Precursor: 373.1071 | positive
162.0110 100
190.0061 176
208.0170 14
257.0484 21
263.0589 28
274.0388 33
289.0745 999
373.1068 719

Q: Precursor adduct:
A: [M+H]+
Q: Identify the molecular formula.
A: C18H17ClN4O3
Q: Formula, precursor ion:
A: C18H18ClN4O3+
Q: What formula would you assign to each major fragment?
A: 289.0745 C15H14ClN2O2+, 190.0061 C10H5ClNO+, 162.0110 C9H5ClN+
Q: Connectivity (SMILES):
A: COC1CC(c2nnc(C)o2)N(C(=O)c2ccc3ccc(Cl)cc3n2)C1
Q: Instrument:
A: Bruker timsTOF Pro 2
Q: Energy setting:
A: 20 eV
Q: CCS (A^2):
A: 183.6
